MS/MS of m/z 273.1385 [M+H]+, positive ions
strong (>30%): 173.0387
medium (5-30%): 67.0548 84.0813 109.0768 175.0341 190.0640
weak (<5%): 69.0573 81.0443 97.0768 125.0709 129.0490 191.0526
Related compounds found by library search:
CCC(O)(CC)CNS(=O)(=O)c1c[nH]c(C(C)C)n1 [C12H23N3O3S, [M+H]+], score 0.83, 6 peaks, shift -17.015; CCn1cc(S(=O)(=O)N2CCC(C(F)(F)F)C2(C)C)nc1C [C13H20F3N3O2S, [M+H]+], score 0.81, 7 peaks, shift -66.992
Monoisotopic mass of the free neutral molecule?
272.1307
Which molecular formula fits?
C11H20N4O2S
Which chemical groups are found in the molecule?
primary amine, sulfonamide, imidazole
Structure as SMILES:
O=S(=O)(NC(CN)C1CC1)c1cn(CC)c(C)n1
Which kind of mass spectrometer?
Bruker timsTOF Pro 2
Collision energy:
40 eV
Collision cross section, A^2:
163.1
